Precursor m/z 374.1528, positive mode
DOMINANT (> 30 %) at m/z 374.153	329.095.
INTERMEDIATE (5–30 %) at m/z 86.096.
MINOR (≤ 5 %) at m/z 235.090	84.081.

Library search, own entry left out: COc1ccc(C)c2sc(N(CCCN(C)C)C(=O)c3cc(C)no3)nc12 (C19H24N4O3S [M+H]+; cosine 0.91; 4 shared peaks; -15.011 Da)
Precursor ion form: [M+H]+
Candidate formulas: C19H23N3O3S (-1.3 ppm), C27H19NO (-3.1 ppm), C12H23N9OS2 (-3.1 ppm); 41 CHNOPSFCl formulas within 5 ppm
State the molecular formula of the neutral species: C19H23N3O3S
Give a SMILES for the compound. c1ccc2sc(N(CCCN(C)C)C(=O)c3ccco3)nc2c1OCC
Which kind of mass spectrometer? Orbitrap ID-X
Which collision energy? NCE 20%
